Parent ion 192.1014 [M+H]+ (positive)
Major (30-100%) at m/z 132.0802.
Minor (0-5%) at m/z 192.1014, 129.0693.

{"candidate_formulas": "C6H14ClN5 (+1.8 ppm), C11H13NO2 (-2.6 ppm)", "formula": "C11H13NO2", "smiles": "C(C(=O)O)C1NCCc2ccccc21", "instrument": "Orbitrap ID-X", "collision_energy": "30% (normalized)"}
